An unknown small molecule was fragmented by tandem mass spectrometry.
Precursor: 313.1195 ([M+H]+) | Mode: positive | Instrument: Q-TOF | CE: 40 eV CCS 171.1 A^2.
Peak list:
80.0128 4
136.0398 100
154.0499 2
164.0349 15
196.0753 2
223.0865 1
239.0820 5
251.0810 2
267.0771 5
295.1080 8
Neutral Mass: 312.1110
Precursor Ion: C17H17N2O4+
Fragments: 295.1080 C17H15N2O3+; 267.0771 C15H11N2O3+; 239.0820 C14H11N2O2+; 164.0349 C8H6NO3+; 136.0398 C7H6NO2+; 80.0128 C4H2NO+
Neutral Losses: H2O (water) to 295.1080; C3H6O2 (C3H6O2 (methyl acetate or propionic acid)) to 239.0820
Formula: C17H16N2O4
Rdbe: 11
Groups: amide; benzene ring; pyridine
Smiles: O=C(Nc1cccc2c1OCCC2)c1ccc2c(n1)OCCO2
Name: N-(3,4-dihydro-2H-1-benzopyran-8-yl)-2H,3H-[1,4]dioxino[2,3-b]pyridine-6-carboxamide
